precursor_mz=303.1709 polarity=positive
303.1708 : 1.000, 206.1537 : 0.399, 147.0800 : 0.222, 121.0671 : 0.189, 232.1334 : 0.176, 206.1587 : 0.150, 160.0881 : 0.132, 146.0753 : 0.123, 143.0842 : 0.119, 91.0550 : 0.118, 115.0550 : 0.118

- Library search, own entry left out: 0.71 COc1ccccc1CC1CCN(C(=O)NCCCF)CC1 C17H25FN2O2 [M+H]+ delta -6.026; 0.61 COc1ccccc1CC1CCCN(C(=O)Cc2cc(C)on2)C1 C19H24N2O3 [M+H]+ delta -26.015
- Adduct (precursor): [M+H-NH3]+
- Candidate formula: C17H25N3O3
- Which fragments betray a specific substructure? 91.0550 = benzyl/tropylium
- Suggested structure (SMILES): COc1cccc(CC2CCN(C(=O)CCNC(N)=O)CC2)c1
- Instrument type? Bruker timsTOF Pro 2
- CE: 20/40/60 eV combined
- Collision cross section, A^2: 182.4
